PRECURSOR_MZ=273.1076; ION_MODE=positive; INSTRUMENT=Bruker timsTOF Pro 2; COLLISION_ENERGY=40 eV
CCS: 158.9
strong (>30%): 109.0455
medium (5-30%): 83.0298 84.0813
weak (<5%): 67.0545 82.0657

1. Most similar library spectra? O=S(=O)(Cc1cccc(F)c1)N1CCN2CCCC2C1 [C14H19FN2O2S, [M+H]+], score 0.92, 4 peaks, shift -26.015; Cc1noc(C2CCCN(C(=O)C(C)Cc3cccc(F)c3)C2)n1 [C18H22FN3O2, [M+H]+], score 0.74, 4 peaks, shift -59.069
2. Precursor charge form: [M+H]+
3. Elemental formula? C12H17FN2O2S
4. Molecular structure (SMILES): NCC(NS(=O)(=O)Cc1ccccc1F)C1CC1
